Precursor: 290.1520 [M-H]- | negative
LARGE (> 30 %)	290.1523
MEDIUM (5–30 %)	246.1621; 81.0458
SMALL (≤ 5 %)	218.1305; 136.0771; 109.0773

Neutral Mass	291.1583
Candidate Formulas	C8H21N9OS (+1.0 ppm), C14H26ClNO3 (-2.9 ppm), C15H21N3O3 (+3.4 ppm); 6 CHNOPSFCl formulas within 5 ppm
Formula	C15H21N3O3
Rdbe	7
Groups	carboxylic acid; amide; piperidine; pyrazole
Smiles	CCn1nc(C)cc1C(=O)N1CCC2(CC1)CC2C(=O)O
Instrument	Orbitrap ID-X
Collision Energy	20% (normalized)
